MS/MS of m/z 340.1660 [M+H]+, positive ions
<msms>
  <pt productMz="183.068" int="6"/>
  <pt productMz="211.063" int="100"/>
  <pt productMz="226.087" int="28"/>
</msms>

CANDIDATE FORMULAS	C19H21N3O3 (+1.3 ppm), C17H26NO4P (-3.6 ppm), C14H27FNO5P (-7.0 ppm), C12H26FN5OS2 (+7.2 ppm), C15H17N9O (+9.2 ppm); 45 CHNOPSFCl formulas within 10 ppm
FORMULA	C19H21N3O3
FRAGMENTS	226.087 C14H12NO2+, 211.063 C13H9NO2+, 183.068 C12H9NO+
SMILES	COc1ccccc1Nc1ccccc1C(=O)N1CCC(C(N)=O)C1
INSTRUMENT	Bruker timsTOF Pro 2
COLLISION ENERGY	40 eV
CCS	177.6
